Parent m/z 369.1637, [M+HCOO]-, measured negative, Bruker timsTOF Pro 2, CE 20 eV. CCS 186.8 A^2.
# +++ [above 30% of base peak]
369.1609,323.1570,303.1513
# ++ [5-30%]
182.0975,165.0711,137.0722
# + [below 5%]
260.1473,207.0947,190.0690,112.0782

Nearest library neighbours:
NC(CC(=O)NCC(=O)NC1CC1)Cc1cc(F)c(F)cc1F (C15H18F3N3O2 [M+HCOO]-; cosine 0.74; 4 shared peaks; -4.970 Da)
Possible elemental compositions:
C17H22F2N2O2 (+1.7 ppm), C11H24N4O7 (+3.1 ppm), C12H22F6N2O (+5.8 ppm), C16H24N2O5 (-9.3 ppm); 31 CHNOPSFCl formulas within 10 ppm
What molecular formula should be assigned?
C17H22F2N2O2
What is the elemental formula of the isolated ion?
C18H23F2N2O4-
What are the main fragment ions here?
323.1570 C17H21F2N2O2-; 303.1513 C17H20FN2O2-; 137.0722 C7H9N2O-
Functional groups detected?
alcohol; urea; benzene ring; aryl fluoride
What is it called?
1-[1-(2,4-difluorophenyl)butyl]-3-[(1S,4R)-4-(hydroxymethyl)cyclopent-2-en-1-yl]urea
Please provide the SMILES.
CCCC(NC(=O)NC1C=CC(CO)C1)c1ccc(F)cc1F
